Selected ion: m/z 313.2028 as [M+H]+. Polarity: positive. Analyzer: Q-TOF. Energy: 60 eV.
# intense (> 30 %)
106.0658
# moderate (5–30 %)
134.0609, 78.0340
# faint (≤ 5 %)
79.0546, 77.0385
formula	C18H24N4O
smiles	CC(C)(C)c1cc2n(n1)CCN(C(=O)CCc1ccccn1)C2
